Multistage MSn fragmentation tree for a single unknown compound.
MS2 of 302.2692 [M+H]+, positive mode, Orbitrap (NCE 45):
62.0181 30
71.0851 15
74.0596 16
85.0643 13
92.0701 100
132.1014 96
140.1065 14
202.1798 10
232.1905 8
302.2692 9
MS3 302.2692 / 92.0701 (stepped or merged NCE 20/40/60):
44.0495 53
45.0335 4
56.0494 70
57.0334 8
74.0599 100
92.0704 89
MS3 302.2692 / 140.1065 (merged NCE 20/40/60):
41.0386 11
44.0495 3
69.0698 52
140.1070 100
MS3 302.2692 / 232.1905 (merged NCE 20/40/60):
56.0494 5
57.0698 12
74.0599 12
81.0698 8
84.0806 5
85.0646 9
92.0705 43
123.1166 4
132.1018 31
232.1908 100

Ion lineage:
C17H36NO3+, minus C9H22O2 gives C8H14NO+
C17H36NO3+, minus C5H10 gives C12H26NO3+
{"formula": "C17H35NO3", "smiles": "CC1(C)CC(O)CC(C)(C)N1CC(O)COC(C)(C)CC"}
